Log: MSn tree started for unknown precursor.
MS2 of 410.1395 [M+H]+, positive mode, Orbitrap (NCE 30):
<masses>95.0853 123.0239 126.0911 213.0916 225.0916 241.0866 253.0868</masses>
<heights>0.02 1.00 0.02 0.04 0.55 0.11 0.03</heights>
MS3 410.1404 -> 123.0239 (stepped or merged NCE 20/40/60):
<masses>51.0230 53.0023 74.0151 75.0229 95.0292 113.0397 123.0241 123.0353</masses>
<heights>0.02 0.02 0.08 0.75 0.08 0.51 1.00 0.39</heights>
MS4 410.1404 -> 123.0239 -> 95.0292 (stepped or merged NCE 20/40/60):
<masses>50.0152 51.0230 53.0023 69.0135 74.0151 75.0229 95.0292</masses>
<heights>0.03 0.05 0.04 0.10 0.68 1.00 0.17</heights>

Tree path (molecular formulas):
C23H21FNO5+ -(C16H17NO4)-> C7H4FO+ -(CO)-> C6H4F+
Which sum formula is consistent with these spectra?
C23H20FNO5
Class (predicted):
Naphthalenes
Inferred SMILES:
C1N(C(=O)c2ccc(F)cc2)CC1(COc1ccc2cc(OC)ccc2c1)C(=O)O
